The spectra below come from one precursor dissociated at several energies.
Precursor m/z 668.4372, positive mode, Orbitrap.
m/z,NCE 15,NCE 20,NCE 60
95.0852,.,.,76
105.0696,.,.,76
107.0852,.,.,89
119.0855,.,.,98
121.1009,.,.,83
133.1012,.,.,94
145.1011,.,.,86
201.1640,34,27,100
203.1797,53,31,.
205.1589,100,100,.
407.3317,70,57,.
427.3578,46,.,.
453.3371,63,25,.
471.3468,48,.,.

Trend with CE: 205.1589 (C14H21O+) dominant early, 201.1640 (C15H21+) dominant late.
1. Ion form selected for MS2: [M+NH4]+
2. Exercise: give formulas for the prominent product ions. 471.3468 C30H47O4+; 453.3371 C30H45O3+; 427.3578 C29H47O2+; 407.3317 C29H43O+; 205.1589 C14H21O+; 203.1797 C15H23+; 201.1640 C15H21+; 145.1011 C11H13+
3. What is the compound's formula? C36H58O10
4. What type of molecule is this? Prenol lipids / Triterpenoids
5. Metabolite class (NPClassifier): Terpenoids; Triterpenoids; Oleanane triterpenoids
6. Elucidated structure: CC1(C)CCC2(C(=O)OC3OC(CO)C(O)C(O)C3O)CCC3(C)C(=CCC4C5(C)CC(O)C(O)C(C)(C)C5CCC43C)C2C1O
7. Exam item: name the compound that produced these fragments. Arjunetin
8. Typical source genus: Terminalia
